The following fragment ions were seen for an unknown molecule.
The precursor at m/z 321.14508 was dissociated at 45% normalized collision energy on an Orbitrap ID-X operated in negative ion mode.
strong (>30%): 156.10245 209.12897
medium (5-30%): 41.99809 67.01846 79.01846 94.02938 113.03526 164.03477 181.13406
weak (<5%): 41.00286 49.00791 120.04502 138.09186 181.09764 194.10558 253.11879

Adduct [M-H]- -> M = 321.14508 + 1.0073 = 322.1524 Da
Q: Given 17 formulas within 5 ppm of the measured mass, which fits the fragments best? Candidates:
C14H24F2N2O2S -0.9 ppm, 100%
C16H22N2O5 -1.6 ppm, 100%
C10H23N6O4P +1.6 ppm, 92%
C9H19FN8O4 +3.2 ppm, 92%
Result: C16H22N2O5 (-1.6 ppm, RDBE 7). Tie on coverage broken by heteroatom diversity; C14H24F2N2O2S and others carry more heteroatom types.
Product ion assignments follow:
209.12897 C11H17N2O2-, loss of C5H4O3
164.03477 C8H6NO3-, loss of C8H15NO2
156.10245 C8H14NO2-, loss of C8H7NO3
79.01846 C5H3O-, loss of C11H18N2O4
41.99809 CNO-, loss of C15H21NO4; cyanate
Possible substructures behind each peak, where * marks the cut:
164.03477 *C(=O)C(C)NC(=O)c1ccco1
156.10245 *N1CCCC(CCC(=O)O)C1
The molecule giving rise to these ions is CC(NC(=O)c1ccco1)C(=O)N1CCCC(CCC(=O)O)C1 (C16H22N2O5).
Isomeric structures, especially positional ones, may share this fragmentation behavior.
